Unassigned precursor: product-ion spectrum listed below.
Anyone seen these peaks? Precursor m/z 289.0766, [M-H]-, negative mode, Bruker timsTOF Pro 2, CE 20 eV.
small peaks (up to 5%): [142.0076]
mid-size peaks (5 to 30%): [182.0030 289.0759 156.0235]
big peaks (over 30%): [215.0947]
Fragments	182.0030 C6H4N3O2S-; 156.0235 C5H6N3OS-; 142.0076 C4H4N3OS-
Formula	C13H14N4O2S
Rdbe	9
Smiles	c1(C)cccc(NC(=O)CSc2nnc(C)c(O)n2)c1
